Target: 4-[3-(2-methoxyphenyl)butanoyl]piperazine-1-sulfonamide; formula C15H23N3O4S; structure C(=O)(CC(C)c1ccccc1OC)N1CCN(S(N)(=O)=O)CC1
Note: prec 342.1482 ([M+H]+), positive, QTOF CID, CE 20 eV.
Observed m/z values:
> 30 %:
135.081
5–30 %:
87.092, 166.065, 177.092, 263.176, 342.149
≤ 5 %:
149.038
CCS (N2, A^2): 178.1
